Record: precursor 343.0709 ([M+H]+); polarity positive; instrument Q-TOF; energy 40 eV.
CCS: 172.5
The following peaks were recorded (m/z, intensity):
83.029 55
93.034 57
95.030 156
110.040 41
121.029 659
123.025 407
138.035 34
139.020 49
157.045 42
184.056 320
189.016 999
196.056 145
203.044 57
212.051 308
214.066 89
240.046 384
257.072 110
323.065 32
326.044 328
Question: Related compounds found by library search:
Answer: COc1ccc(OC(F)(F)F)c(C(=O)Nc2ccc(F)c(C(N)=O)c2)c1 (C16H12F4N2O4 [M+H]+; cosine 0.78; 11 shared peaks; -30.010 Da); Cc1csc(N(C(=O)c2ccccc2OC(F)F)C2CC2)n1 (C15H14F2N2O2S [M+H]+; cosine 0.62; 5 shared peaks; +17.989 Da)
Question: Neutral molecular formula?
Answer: C15H10F4N2O3
Question: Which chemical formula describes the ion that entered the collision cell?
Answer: C15H11F4N2O3+
Question: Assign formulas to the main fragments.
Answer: 326.044 C15H8F4NO3+; 240.046 C14H7FNO2+; 212.051 C13H7FNO+; 184.056 C12H7FN+; 123.025 C7H4FO+
Question: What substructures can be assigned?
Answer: amide; benzene ring; trifluoromethyl; aryl fluoride
Question: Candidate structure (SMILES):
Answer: NC(=O)c1cc(NC(=O)c2ccccc2OC(F)(F)F)ccc1F
Question: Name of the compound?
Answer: 2-fluoro-5-[2-(trifluoromethoxy)benzamido]benzamide
